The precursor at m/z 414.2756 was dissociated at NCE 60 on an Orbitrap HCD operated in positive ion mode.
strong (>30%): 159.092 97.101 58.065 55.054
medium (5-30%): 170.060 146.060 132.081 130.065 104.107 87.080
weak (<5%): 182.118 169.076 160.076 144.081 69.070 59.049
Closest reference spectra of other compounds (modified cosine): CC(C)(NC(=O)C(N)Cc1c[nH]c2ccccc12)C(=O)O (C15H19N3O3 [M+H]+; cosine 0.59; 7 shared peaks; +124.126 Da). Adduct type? [M+H]+. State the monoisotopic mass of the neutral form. 413.2678. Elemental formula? C24H35N3O3. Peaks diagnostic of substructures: 159.092 = tryptophan immonium; 130.065 = indolylmethyl (quinolinium). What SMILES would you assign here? C(Cc1c[nH]c2ccccc12)(NC(=O)C1CCC(C)CC1)C(=O)NCCCOCC. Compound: N-(3-ETHOXYPROPYL)-3-(1H-INDOL-3-YL)-2-[(4-METHYLCYCLOHEXYL)FORMAMIDO]PROPANAMIDE.
